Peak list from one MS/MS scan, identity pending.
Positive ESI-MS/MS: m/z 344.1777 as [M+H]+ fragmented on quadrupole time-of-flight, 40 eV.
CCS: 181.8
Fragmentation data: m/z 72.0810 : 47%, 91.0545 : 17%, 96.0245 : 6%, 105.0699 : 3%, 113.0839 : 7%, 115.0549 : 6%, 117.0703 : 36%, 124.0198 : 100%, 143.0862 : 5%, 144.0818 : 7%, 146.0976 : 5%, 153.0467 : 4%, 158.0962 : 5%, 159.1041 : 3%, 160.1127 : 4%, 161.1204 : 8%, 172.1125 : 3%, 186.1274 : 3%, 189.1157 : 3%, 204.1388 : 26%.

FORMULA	C19H22FN3O2
SMILES	CCN1CCOC(CNC(=O)c2ccncc2F)C1c1ccccc1
NAME	N-{[(2S,3S)-4-ethyl-3-phenylmorpholin-2-yl]methyl}-3-fluoropyridine-4-carboxamide
